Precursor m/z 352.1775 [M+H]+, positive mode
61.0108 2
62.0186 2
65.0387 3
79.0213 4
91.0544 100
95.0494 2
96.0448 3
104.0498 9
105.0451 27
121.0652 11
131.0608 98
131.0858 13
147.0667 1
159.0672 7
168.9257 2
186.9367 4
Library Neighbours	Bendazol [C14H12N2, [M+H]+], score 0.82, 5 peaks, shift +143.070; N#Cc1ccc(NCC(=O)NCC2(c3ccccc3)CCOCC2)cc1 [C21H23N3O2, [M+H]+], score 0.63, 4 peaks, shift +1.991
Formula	C19H21N5O2
Rdbe	12
Smiles	CC(O)(CCc1ccccc1)C(=O)NCc1nc(-c2ccccn2)n[nH]1
Instrument	Orbitrap ID-X
Collision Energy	NCE 60
